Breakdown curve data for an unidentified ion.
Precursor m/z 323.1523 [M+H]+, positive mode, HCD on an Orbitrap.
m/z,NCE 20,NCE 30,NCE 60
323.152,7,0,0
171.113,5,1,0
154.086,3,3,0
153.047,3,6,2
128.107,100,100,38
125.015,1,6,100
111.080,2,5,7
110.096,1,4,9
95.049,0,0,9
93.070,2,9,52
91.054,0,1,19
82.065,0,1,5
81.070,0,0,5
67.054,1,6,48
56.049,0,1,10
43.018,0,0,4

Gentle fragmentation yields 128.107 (C7H14NO+) as the main ion, while stronger fragmentation makes 125.015 (C7H6Cl+) the main ion.
fragments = 128.107 C7H14NO+; 125.015 C7H6Cl+; 93.070 C7H9+; 91.054 C7H7+; 67.054 C5H7+
formula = C17H23ClN2O2
smiles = CCC(NC(=O)N1C2CCC1C(CO)C2)c1ccc(Cl)cc1
